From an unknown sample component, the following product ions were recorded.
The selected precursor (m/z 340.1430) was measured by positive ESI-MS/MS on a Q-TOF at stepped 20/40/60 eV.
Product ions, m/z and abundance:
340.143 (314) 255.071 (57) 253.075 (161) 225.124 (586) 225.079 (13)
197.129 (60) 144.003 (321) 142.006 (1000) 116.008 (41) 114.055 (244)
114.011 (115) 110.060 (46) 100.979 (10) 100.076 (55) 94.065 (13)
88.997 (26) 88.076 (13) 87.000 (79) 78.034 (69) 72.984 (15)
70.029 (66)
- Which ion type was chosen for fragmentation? [M+H]+
- Exact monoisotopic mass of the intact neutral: 339.1350
- Precursor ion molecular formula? C16H23ClN3O3+
- Peak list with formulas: 253.075 C12H14ClN2O2+; 225.124 C11H17N2O3+; 142.006 C6H5ClNO+; 114.055 C5H8NO2+; 114.011 C5H5ClN+
- What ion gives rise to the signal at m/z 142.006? C6H5ClNO+
- What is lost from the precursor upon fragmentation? C4H9NO (morpholine) to 253.075
- Diagnostic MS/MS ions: 100.076 = methylene-morpholinium
- Formula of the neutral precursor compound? C16H22ClN3O3
- What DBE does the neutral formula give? 7
- Identify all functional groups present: amide; piperidine; morpholine; aryl chloride
- Write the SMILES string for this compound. Cn1cc(Cl)cc1C(=O)N1CCCC(C(=O)N2CCOCC2)C1
